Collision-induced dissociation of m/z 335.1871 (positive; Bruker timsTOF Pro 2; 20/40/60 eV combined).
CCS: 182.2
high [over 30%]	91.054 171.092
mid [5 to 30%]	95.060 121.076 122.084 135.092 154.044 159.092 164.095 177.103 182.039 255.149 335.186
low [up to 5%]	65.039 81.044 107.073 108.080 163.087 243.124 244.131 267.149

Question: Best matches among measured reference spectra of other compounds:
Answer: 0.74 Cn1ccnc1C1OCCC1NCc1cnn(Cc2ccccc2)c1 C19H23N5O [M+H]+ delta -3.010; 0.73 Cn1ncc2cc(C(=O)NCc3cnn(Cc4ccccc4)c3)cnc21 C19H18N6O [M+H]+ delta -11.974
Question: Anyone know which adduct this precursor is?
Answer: [M+H]+
Question: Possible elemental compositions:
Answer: C20H22N4O (+1.4 ppm), C8H25F2N8O2P (-2.4 ppm), C12H26N6O3S (+3.3 ppm), C15H22F4N4 (+5.3 ppm), C13H27N4O4P (+8.5 ppm); 33 CHNOPSFCl formulas within 10 ppm
Question: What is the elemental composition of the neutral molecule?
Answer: C20H22N4O
Question: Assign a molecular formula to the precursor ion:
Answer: C20H23N4O+
Question: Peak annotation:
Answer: 177.103 C10H13N2O+; 171.092 C11H11N2+; 164.095 C9H12N2O+; 159.092 C10H11N2+; 135.092 C8H11N2+; 121.076 C7H9N2+; 95.060 C5H7N2+; 91.054 C7H7+
Question: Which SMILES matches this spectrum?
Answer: c1cccc(Cn2cc(CNc3ccc(C)c(NC(C)=O)c3)cn2)c1
Question: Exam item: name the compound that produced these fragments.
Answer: N-(5-{[(1-benzyl-1H-pyrazol-4-yl)methyl]amino}-2-methylphenyl)acetamide
